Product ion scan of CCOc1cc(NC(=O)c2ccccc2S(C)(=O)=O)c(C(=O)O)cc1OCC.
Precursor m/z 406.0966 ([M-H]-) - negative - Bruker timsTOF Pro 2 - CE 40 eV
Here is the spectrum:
**w (below 5%)** 133.030 [C8H5O2-], 155.017 [C7H7O2S-], 166.015, 195.054 [C9H9NO4-]
**m (5-30%)** 78.987 [CH3O2S-], 122.025, 151.064 [C8H9NO2-]
**s (above 30% of base peak)** 180.997 [C8H5O3S-]
